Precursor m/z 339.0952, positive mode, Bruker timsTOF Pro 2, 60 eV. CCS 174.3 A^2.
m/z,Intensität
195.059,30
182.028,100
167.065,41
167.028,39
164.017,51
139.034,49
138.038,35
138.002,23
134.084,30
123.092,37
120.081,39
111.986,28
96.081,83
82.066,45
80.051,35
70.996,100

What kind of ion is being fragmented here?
[M+H]+
Mass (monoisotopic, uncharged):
338.0871
Elemental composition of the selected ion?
C14H19N4O2S2+
Which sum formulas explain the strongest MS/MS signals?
182.028 C8H8NO2S+, 167.065 C8H11N2S+, 164.017 C8H6NOS+, 96.081 C6H10N+, 82.066 C5H8N+
Any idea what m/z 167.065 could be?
C8H11N2S+
The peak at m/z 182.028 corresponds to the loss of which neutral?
C6H11N3S
What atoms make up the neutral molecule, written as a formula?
C14H18N4O2S2
What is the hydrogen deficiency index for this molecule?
8
Present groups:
ester; tertiary amine; piperidine; thiazole
Q: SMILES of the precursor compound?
n1c(C(=O)OCC)csc1C1CCN(Cc2csnn2)CC1
